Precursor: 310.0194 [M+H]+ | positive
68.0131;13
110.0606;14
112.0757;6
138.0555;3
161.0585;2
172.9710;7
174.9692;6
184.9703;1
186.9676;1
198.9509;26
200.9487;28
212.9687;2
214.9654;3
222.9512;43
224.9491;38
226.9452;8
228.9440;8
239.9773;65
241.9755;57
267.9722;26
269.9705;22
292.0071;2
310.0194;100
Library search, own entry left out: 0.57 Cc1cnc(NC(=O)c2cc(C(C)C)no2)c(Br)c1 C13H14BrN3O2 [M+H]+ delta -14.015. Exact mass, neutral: 309.0113. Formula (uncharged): C12H12BrN3O2. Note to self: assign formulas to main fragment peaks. 267.9722 C9H7BrN3O2+, 239.9773 C8H7BrN3O+, 198.9509 C6H4BrN2O+. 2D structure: CC(C)c1cc(C(=O)Nc2ncccc2Br)on1. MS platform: Bruker timsTOF Pro 2. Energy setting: 20 eV. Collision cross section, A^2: 161.7.
